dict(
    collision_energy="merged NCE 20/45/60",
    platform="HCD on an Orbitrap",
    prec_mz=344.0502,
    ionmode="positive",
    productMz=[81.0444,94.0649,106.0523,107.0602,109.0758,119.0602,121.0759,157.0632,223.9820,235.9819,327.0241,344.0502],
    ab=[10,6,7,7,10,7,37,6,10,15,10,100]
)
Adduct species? [M+H]+. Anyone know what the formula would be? C15H14BrN5. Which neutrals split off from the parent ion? H3N (ammonia) to 327.0241. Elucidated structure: Brc1ccc2ncnc(N3CC(Cn4ccnc4)C3)c2c1. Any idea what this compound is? 6-bromo-4-{3-[(1H-imidazol-1-yl)methyl]azetidin-1-yl}quinazoline.
